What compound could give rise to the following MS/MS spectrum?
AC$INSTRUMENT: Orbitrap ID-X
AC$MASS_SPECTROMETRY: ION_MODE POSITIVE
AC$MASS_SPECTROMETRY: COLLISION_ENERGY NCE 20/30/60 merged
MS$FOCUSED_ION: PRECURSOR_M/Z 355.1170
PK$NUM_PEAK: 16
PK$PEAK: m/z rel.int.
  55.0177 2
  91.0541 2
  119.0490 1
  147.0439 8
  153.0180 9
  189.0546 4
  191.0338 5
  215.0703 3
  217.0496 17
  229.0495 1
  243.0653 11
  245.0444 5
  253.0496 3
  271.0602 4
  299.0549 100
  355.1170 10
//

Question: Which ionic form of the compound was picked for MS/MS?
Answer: [M+H]+
Question: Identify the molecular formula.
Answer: C20H18O6
Question: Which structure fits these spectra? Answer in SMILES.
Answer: CC(C)=CCc1c(O)ccc(-c2coc3cc(O)cc(O)c3c2=O)c1O
Question: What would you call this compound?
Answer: Licoisoflavone A
